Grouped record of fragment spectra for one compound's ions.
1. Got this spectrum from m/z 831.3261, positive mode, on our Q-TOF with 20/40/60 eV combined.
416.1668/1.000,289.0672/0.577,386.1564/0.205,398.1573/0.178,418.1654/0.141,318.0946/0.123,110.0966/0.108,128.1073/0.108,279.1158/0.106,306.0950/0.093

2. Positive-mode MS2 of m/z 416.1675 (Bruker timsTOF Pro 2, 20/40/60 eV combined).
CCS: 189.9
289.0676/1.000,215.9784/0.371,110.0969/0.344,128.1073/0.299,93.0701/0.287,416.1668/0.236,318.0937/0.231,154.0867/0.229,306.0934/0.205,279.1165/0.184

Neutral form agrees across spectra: 415.1594 from 831.3261 as [2M+H]+; 415.1602 from 416.1675 as [M+H]+.
- State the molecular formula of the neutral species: C18H29N3O4S2
- MS2 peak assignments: from the [M+H]+ precursor, 289.0676 C11H17N2O3S2+; 215.9784 C7H6NO3S2+; 128.1073 C7H14NO+; 110.0969 C7H12N+; 93.0701 C7H9+
- Annotated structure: CCN(CC)S(=O)(=O)c1ccc(CCNC(=O)N2CCC3(CCO3)CC2)s1
